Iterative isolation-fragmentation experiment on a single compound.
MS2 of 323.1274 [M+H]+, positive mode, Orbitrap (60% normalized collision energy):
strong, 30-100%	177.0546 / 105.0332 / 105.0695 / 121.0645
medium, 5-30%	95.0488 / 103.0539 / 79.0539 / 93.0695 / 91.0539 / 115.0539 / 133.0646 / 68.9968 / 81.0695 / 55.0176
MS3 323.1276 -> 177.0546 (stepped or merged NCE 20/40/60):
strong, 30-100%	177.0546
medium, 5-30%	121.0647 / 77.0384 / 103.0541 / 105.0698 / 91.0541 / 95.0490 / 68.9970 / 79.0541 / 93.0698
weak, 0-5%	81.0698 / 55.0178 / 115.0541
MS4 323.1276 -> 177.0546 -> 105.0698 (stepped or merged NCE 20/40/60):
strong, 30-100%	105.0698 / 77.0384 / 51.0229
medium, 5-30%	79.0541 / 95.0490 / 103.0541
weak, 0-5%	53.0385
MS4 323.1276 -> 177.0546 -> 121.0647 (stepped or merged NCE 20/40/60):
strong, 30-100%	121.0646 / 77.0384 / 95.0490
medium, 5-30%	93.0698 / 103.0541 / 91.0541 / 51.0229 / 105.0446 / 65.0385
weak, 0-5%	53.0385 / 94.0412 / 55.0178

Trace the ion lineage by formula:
C20H19O4+ -(C10H10O)-> C10H9O3+ -(C2O3)-> C8H9+
C20H19O4+ -(C10H10O)-> C10H9O3+ -(C2O2)-> C8H9O+
1. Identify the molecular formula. C20H18O4
2. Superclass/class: Organooxygen compounds
3. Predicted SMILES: CCC(Oc1ccc2c(C)cc(=O)oc2c1)C(=O)c1ccccc1
4. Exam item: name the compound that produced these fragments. 7-(1-benzoylpropoxy)-4-methyl-2H-chromen-2-one
